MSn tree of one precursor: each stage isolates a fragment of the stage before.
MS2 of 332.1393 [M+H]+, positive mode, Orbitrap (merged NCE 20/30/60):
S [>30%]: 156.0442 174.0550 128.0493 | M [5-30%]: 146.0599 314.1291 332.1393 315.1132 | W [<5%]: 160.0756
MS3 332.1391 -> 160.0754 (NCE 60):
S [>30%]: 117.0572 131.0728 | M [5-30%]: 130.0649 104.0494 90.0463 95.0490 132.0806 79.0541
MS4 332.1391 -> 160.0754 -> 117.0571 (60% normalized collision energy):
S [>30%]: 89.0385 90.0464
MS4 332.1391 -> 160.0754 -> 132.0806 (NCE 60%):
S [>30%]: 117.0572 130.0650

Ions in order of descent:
C20H18N3O2+ -(C10H8N2O)-> C10H10NO+ -(C2H3O)-> C8H7N+
C20H18N3O2+ -(C10H8N2O)-> C10H10NO+ -(CO)-> C9H10N+
Formula	C20H17N3O2
Name	1-(quinoline-8-carbonyl)-1,2,3,4-tetrahydroquinoline-5-carboxamide
Smiles	NC(=O)c1cccc2c1CCCN2C(=O)c1cccc2cccnc12
